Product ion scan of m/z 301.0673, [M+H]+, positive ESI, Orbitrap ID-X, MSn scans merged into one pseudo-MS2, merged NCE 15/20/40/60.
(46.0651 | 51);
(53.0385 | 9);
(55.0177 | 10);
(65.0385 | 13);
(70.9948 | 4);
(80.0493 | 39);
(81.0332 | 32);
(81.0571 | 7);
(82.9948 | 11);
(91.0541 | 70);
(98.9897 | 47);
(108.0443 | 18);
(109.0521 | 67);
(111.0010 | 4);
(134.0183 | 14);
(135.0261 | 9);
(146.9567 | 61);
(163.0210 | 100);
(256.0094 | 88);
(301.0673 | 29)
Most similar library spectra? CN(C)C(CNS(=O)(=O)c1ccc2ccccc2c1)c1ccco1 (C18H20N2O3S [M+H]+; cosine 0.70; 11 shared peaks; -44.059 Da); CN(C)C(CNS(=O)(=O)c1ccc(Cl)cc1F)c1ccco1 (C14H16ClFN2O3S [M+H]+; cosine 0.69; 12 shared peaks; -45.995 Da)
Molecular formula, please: C12H16N2O3S2
Fragmentation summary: 256.0094 C10H10NO3S2+; 146.9567 C4H3O2S2+; 109.0521 C6H7NO+; 80.0493 C5H6N+; 46.0651 C2H8N+
SMILES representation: CN(C)C(CNS(=O)(=O)c1cccs1)c1ccco1
